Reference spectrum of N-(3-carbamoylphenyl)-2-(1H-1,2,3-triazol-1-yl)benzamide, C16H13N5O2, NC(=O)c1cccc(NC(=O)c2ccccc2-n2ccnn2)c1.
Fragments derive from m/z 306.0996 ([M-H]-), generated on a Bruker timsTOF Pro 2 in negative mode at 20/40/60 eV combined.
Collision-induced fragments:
m/z 116.0508: 15 / 135.0561: 16 / 159.0566: 100 / 264.0822: 4 / 278.0930: 8 / 306.0982: 11
CCS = 173.5
